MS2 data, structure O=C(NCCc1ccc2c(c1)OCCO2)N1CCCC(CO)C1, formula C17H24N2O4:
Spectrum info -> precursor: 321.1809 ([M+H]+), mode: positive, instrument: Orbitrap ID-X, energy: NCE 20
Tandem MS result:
+++ (30-100%): 116.107	142.086	321.181
++ (5-30%): 88.039	98.096	163.076	180.102
